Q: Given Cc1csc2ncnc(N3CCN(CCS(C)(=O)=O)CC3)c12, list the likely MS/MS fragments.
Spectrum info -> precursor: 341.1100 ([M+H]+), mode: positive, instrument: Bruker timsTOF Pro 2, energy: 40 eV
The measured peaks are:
tall: m/z 107.049 178.045 [C8H8N3S+] 179.051 192.059 [C9H10N3S+]
medium: m/z 84.069 [C4H8N2+] 84.081 [C5H10N+] 150.026 151.031 [C7H7N2S+] 180.061 182.048 207.083 218.072 218.078 234.093 234.097 235.102 [C11H15N4S+] 261.112 261.115 [C13H17N4S+] 341.109 [C14H21N4O2S2+]
short: m/z 150.059 [C5H12NO2S+]
CCS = 172.6
